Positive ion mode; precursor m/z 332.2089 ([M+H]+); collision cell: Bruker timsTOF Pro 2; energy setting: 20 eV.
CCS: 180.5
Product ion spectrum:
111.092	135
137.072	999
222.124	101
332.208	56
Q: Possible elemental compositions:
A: C17H25N5O2 (+2.4 ppm), C12H25F4N5O (+6.3 ppm), C14H29N5O2S (-7.8 ppm); 17 CHNOPSFCl formulas within 10 ppm
Q: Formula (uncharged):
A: C17H25N5O2
Q: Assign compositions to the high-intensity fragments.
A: 222.124 C11H16N3O2+; 137.072 C7H9N2O+; 111.092 C6H11N2+
Q: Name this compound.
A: N-[(1S,3R)-3-[(5-ethyl-1,3,4-oxadiazol-2-yl)methyl]cyclopentyl]-1,3,5-trimethyl-1H-pyrazole-4-carboxamide
Q: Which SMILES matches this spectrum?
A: CCc1nnc(CC2CCC(NC(=O)c3c(C)nn(C)c3C)C2)o1
